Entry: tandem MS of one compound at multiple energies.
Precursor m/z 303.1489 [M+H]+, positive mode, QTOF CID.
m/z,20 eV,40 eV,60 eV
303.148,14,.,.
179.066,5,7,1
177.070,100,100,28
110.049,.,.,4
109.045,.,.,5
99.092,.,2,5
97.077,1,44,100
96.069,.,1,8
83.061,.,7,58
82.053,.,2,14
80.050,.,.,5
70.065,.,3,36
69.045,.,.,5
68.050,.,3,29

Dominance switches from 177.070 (C6H13N2O2S+) to 97.077 (C5H9N2+) across the collision energy range.
Formula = C12H22N4O3S
Smiles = CC(C)(C)c1nc(CN2CCN(S(C)(=O)=O)CC2)no1
